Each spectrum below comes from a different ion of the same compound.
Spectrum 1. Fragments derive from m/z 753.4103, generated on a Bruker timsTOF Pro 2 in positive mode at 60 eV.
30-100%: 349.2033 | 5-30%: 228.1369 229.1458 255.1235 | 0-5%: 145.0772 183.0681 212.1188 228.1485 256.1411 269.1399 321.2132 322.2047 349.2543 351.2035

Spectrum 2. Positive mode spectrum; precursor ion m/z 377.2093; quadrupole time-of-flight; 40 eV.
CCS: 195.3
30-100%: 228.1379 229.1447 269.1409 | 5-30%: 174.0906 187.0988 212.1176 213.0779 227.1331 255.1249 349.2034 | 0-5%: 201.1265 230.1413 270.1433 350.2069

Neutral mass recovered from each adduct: 376.2015 from 753.4103 as [2M+H]+; 376.2020 from 377.2093 as [M+H]+.
Q: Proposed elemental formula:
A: C21H24N6O
Q: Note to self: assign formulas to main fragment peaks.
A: from the [2M+H]+ precursor, 349.2033 C21H25N4O+, 255.1235 C14H15N4O+, 229.1458 C13H17N4+, 212.1188 C13H14N3+
Q: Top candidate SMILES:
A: C#CCCC1(CCC(=O)Nc2cccc(-c3nnc4n3CCCCC4)c2)N=N1
